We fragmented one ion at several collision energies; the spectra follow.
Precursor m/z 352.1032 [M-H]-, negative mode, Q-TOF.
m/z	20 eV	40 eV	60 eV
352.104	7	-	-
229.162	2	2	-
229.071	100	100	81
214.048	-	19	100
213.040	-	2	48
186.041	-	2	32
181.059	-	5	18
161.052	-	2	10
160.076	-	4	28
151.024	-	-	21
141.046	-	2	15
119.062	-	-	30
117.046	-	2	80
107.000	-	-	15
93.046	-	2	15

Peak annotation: 229.071 C9H8F3N4-, 213.040 C8H4F3N4-. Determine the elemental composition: C15H14F3N5O2. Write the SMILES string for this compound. Cc1nc2nc(C(F)(F)F)nn2c(C)c1CC(=O)NCc1ccco1.
